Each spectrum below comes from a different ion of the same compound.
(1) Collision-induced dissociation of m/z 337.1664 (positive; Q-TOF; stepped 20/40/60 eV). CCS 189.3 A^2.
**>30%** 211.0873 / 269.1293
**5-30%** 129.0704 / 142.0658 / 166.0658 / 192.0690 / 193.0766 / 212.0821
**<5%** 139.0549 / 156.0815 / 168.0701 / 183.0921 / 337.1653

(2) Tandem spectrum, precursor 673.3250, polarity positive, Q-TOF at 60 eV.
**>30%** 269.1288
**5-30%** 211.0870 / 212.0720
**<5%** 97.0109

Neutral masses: 336.1591 from 337.1664 as [M+H]+, 336.1589 from 673.3250 as [2M+H]+.
{"formula": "C19H20N4O2", "fragments": "from the [2M+H]+ precursor, 269.1288 C16H17N2O2+; 212.0720 C13H10NO2+; 211.0870 C13H11N2O+", "smiles": "Cc1cccc(-c2ccc(C(=O)NC(C)Cn3ccnc3)c(=O)[nH]2)c1"}
